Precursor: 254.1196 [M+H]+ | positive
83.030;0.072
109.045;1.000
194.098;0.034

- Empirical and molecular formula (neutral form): C13H16FNO3
- Connectivity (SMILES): COC(=O)C1CC(O)CN1Cc1cccc(F)c1
- Instrument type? Bruker timsTOF Pro 2
- Which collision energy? 40 eV
- Collision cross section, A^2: 153.8
